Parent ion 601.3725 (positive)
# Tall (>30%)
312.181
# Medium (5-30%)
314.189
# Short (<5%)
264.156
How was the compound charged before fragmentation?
[2M+Na]+
Deduce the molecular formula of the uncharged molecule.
C15H23N5O
Total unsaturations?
7
Which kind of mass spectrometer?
Bruker timsTOF Pro 2
Energy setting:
20 eV
